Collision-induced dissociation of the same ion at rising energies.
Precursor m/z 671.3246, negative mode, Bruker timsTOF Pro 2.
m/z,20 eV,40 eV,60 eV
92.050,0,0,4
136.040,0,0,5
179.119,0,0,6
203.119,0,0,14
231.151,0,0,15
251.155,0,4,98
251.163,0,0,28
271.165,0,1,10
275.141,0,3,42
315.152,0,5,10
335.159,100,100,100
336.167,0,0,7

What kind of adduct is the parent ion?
[2M-H]-
Annotate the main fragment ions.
315.152 C15H21F2N2O3-, 275.141 C15H19N2O3-, 231.151 C14H19N2O-, 203.119 C12H15N2O-
Give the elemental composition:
C15H23F3N2O3
Structure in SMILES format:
O=C(CN1CC(C(=O)O)C(C(F)(F)F)C1)NCC1CCCCC1
